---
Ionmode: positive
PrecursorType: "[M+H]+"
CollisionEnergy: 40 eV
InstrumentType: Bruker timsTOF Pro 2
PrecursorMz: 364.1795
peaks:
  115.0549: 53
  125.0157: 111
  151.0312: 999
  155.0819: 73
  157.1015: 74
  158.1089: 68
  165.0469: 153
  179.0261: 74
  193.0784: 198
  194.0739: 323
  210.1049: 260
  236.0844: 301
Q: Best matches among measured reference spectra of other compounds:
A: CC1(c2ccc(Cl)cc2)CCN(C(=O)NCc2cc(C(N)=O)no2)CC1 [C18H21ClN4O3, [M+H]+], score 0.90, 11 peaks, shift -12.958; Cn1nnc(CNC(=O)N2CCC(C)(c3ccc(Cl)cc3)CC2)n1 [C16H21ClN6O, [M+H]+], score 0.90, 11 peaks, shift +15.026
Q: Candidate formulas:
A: C14H23F2N5O4 (+1.1 ppm), C19H26ClN3O2 (+2.4 ppm), C20H29NOS2 (+8.7 ppm), C15H22ClN9 (+9.8 ppm); 55 CHNOPSFCl formulas within 10 ppm
Q: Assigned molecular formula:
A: C19H26ClN3O2
Q: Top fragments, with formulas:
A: 236.0844 C13H15ClNO+, 210.1049 C12H17ClN+, 194.0739 C11H13ClN+, 193.0784 C12H14Cl+, 165.0469 C10H10Cl+, 157.1015 C12H13+, 151.0312 C9H8Cl+, 125.0157 C7H6Cl+
Q: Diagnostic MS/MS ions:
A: 125.0157 = chlorobenzyl
Q: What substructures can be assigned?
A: lactam; urea; benzene ring; piperidine; aryl chloride
Q: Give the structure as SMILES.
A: CN1CC(CNC(=O)N2CCC(C)(c3cccc(Cl)c3)CC2)CC1=O
